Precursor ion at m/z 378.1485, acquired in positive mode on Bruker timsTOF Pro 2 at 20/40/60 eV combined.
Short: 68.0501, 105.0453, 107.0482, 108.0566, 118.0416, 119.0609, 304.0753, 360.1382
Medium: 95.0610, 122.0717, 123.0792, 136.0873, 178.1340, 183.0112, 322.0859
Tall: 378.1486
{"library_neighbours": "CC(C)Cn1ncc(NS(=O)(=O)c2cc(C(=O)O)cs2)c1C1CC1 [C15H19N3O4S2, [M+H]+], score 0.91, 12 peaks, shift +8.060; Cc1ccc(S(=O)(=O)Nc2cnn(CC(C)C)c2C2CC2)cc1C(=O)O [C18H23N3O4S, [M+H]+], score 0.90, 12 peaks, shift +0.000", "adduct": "[M+H]+", "formula": "C18H23N3O4S", "smiles": "Cc1ccc(C(=O)O)cc1S(=O)(=O)Nc1cnn(CC(C)C)c1C1CC1"}
